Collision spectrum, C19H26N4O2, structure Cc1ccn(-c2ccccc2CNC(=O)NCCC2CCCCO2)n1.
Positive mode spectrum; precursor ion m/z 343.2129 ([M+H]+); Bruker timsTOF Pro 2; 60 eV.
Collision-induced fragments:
144.0816	999
171.0924	881
130.0659	739
156.0690	659
154.0658	498
103.0548	278
127.0548	243
143.0738	172
118.0662	170
129.0578	150
170.0843	122
117.0705	109
117.0579	96
77.0390	92
169.0767	81
115.0548	74
91.0548	54
132.0684	47
95.0863	35
